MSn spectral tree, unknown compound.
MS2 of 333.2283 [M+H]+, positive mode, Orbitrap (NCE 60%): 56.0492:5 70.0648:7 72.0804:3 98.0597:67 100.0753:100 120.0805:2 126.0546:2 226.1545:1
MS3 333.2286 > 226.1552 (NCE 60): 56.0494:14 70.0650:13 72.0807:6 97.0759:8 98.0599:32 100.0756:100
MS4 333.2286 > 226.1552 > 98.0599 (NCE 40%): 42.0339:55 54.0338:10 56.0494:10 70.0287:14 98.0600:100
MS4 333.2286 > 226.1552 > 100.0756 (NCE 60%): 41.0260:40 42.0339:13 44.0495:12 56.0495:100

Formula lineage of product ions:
C18H29N4O2+ -(C7H9N)-> C11H20N3O2+ -(C6H12N2O)-> C5H8NO+
C18H29N4O2+ -(C7H9N)-> C11H20N3O2+ -(C6H10N2O)-> C5H10NO+
Formula: C18H28N4O2
Smiles: Cc1cccc(CCN2CCN(C(=O)CN3CCOCC3)CC2)n1
